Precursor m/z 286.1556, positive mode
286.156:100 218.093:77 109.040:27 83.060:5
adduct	[M+H]+
formula	C16H19N3O2
smiles	Cn1cc(C(=O)Nc2ccc(OC3CCCC3)cc2)cn1
name	N-[4-(cyclopentyloxy)phenyl]-1-methyl-1H-pyrazole-4-carboxamide
instrument	Bruker timsTOF Pro 2
collision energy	20 eV
ccs	174.9
